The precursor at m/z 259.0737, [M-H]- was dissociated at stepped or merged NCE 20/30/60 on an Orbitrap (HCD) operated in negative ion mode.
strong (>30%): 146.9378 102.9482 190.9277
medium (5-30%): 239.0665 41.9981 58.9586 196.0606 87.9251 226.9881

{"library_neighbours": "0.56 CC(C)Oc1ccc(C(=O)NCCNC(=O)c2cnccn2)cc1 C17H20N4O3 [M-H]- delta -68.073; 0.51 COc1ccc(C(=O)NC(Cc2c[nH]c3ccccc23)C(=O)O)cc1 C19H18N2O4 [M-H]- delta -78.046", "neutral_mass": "260.0808", "candidate_formulas": "C10H13FN2O5 (+0.5 ppm), C8H15F3N2O2S (+1.3 ppm), C10H19ClF2OS (-1.3 ppm), C11H17O5P (-1.5 ppm), C13H12N2O4 (+4.9 ppm); 15 CHNOPSFCl formulas within 5 ppm", "formula": "C10H13FN2O5", "precursor_ion": "C10H12FN2O5-", "class": "Pyrimidine 2-deoxyribonucleosides", "groups": "alcohol, pyrimidine", "smiles": "CC1(F)C(O)C(CO)OC1n1ccc(=O)[nH]c1=O"}
